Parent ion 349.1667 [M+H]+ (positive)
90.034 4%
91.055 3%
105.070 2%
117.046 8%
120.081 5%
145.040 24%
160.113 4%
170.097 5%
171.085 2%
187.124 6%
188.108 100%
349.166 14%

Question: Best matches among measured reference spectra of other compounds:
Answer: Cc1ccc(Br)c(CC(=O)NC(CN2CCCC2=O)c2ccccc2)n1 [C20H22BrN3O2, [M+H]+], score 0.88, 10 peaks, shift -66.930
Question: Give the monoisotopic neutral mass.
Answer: 348.1586
Question: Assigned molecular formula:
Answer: C20H20N4O2
Question: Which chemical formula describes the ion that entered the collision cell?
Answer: C20H21N4O2+
Question: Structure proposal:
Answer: O=C(NC(CN1CCCC1=O)c1ccccc1)c1cccc2cn[nH]c12
Question: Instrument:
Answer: Bruker timsTOF Pro 2
Question: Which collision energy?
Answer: 20/40/60 eV combined
Question: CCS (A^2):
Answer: 182.1
